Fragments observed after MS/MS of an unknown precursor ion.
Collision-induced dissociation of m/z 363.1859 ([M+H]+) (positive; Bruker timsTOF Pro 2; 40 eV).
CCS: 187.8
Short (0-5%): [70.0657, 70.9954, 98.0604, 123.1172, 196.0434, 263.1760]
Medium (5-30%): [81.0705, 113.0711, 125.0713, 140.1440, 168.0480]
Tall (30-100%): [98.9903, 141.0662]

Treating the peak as [M+H]+ leaves a neutral of 363.1859 - 1.0073 = 362.1786 Da.
Elemental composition C18H26N4O2S (+2.7 ppm, RDBE 8), picked from 58 formulas within 10 ppm.
Diagnostic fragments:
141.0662 C6H9N2O2+, loss of C12H18N2S
140.1440 C9H18N+, loss of C9H9N3O2S
125.0713 C6H9N2O+, loss of C12H18N2OS
113.0711 C5H9N2O+, loss of C13H18N2OS
81.0705 C6H9+, loss of C12H18N4O2S
Solution: 5-[(2S)-2-(2-cyclopentylpyrrolidine-1-carbonyl)pyrrolidine-1-carbonyl]-4-methyl-1,2,3-thiadiazole (C18H26N4O2S), SMILES Cc1nnsc1C(=O)N1CCCC1C(=O)N1CCCC1C1CCCC1.
